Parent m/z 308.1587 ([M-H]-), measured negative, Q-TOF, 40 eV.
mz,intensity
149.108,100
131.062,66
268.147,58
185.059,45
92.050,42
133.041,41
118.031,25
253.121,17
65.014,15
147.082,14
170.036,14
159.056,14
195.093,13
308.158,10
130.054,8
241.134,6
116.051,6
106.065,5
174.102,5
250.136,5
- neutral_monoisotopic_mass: 309.1653
- Composition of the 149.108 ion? C9H13N2-
- Neutral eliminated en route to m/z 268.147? F2H2
- Candidate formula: C16H21F2N3O
- RDBE: 7
- Compound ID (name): 3-(3-cyclohexyl-1H-pyrazole-5-carbonyl)-1-(difluoromethyl)-3-azabicyclo[3.1.0]hexane
- Structure, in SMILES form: C1(c2cc(C(=O)N3CC4CC4(C(F)F)C3)[nH]n2)CCCCC1
